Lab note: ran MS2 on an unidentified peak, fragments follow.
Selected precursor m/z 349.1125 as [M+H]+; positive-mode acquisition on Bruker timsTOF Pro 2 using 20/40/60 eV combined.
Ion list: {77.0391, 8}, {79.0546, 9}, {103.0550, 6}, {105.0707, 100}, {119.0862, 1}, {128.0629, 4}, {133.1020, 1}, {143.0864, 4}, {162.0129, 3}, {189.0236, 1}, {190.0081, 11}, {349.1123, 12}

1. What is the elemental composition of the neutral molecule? C19H16N4OS
2. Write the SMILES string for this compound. C#CCN(Cc1ccc(C)cc1)C(=O)c1csc(-c2cnccn2)n1
